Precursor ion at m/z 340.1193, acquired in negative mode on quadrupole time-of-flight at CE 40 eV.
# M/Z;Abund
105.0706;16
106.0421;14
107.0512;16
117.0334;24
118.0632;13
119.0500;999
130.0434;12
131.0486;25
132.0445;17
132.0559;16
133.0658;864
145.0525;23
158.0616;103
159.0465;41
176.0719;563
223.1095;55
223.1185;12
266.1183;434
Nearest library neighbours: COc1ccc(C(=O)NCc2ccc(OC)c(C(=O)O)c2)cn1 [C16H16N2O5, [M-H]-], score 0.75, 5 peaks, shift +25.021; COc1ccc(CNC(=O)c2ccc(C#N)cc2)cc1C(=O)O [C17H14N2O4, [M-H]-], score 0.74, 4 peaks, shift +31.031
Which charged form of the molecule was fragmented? [M-H]-
Neutral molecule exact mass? 341.1263
So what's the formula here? C19H19NO5
Structure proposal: COc1ccc(CNC(=O)C2CCOc3ccccc32)cc1C(=O)O
